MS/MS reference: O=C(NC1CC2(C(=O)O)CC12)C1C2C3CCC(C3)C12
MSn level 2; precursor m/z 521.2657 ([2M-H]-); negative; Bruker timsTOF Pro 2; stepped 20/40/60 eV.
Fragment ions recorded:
Tall, > 30 %: [260.1297 [C15H18NO3-]]
Medium, 5–30 %: [150.0929 [C9H12NO-], 216.1402 [C14H18NO-]]
Short, ≤ 5 %: [521.2655]
Collision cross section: 236.5
